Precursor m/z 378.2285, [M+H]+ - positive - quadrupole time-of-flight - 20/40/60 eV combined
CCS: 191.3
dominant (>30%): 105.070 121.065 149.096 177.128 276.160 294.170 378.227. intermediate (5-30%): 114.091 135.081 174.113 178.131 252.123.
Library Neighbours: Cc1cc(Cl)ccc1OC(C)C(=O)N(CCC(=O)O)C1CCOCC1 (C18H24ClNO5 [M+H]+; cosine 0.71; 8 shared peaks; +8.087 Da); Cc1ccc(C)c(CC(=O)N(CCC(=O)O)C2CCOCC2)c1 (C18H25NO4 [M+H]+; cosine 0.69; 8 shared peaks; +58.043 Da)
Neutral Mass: 377.2202
Candidate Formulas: C22H35NS2 (+0.3 ppm), C16H32ClF4N3 (-2.3 ppm), C21H31NO5 (+2.7 ppm); 34 CHNOPSFCl formulas within 10 ppm
Formula: C21H31NO5
Fragments: 294.170 C16H24NO4+, 177.128 C12H17O+, 105.070 C8H9+
Rdbe: 7
Groups: carboxylic acid, amide, benzene ring
Smiles: Cc1ccc(C(C)C)c(OC(C)C(=O)N(CCC(=O)O)C2CCOCC2)c1
